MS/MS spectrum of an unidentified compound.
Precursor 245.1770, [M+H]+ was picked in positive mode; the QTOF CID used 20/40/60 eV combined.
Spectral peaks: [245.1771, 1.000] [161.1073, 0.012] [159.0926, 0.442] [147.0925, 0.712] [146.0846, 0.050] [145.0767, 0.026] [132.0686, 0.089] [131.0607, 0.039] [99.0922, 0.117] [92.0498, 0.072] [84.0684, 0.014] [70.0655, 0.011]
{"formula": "C14H20N4", "smiles": "Cc1ccn2c(CN3CCNCC3)c(C)nc2c1"}
